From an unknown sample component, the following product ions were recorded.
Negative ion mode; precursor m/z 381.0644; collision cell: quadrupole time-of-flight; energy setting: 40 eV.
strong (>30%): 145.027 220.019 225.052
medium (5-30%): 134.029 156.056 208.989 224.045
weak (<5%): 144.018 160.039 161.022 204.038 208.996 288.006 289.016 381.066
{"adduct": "[M-H]-", "neutral_mass": "382.0711", "fragments": "220.019 C9H6N3O2S-, 208.989 C7H4F3O2S-, 156.056 C9H6N3-, 145.027 C7H4F3-", "formula": "C16H13F3N4O2S", "smiles": "O=S(=O)(Nc1ccn(Cc2ccccn2)n1)c1ccccc1C(F)(F)F", "name": "N-{1-[(pyridin-2-yl)methyl]-1H-pyrazol-3-yl}-2-(trifluoromethyl)benzene-1-sulfonamide"}
